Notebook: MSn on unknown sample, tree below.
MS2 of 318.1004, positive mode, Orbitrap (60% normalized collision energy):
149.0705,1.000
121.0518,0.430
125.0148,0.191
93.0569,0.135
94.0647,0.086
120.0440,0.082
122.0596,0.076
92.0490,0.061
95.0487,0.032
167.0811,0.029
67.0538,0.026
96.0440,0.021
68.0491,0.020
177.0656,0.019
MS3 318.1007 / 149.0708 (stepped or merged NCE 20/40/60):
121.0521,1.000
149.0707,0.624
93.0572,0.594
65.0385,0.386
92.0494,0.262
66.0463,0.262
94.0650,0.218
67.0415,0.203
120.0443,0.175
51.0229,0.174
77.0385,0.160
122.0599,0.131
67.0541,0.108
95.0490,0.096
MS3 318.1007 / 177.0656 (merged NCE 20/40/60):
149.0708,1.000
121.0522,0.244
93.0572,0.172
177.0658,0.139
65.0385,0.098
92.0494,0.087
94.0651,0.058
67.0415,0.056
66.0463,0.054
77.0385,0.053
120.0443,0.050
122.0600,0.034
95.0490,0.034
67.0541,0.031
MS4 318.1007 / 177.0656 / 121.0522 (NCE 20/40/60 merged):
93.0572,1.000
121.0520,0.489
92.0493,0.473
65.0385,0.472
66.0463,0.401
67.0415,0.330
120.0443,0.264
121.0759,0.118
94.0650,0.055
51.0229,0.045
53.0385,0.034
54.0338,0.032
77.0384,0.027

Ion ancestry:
C16H17ClN3O2+, minus C8H8ClNO gives C8H9N2O+
C16H17ClN3O2+, minus C7H8ClN gives C9H9N2O2+, minus C2H2NO gives C7H7NO+
Ion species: [M+H]+. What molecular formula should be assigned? C16H16ClN3O2. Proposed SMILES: O=C(Cn1nc(C2CC2)ccc1=O)NCc1ccc(Cl)cc1.
